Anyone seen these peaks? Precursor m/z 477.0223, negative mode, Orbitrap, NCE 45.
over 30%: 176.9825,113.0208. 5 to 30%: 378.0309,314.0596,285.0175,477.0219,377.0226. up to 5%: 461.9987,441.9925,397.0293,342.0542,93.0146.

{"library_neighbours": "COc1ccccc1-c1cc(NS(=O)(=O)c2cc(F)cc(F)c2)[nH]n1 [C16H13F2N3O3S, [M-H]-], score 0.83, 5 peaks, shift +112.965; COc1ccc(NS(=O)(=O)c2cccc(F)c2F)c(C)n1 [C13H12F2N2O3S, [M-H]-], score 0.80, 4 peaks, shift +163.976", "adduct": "[M-H]-", "neutral_mass": "478.0314", "formula": "C20H13ClF2N4O4S", "fragments": "461.9987 C19H9ClF2N4O4S-; 441.9925 C19H8ClFN4O4S-; 176.9825 C6H3F2O2S-; 113.0208 C6H3F2-", "rdbe": "15", "smiles": "COc1ncc(-c2ccc3ncc(Cl)c(=O)n3c2)cc1NS(=O)(=O)c1ccc(F)cc1F", "name": "PI3K/mTOR Inhibitor-2"}
